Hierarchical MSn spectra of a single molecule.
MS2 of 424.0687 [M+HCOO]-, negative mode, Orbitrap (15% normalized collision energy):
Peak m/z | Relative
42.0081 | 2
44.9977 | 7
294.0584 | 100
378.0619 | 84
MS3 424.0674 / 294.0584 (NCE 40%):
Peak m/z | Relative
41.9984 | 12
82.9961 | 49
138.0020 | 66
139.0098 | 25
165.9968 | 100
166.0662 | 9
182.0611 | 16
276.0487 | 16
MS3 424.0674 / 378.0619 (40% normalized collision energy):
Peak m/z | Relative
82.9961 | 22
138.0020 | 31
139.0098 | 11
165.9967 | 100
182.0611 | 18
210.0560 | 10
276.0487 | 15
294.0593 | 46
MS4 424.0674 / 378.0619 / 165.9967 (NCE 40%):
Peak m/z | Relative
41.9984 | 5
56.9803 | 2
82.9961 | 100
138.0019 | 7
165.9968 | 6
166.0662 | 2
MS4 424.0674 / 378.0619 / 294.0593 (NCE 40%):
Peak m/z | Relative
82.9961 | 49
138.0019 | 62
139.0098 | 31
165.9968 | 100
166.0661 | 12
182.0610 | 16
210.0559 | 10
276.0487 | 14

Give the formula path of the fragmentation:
C22H18NO4S2-, minus C5H6O2S gives C17H12NO2S-
C22H18NO4S2-, minus CH2O2 gives C21H16NO2S2-, minus C14H12S gives C7H4NO2S-
C22H18NO4S2-, minus CH2O2 gives C21H16NO2S2-, minus C4H4S gives C17H12NO2S-
formula	C21H17NO2S2
smiles	O=C(NCC(O)(c1ccsc1)c1cccs1)c1cccc2ccccc12
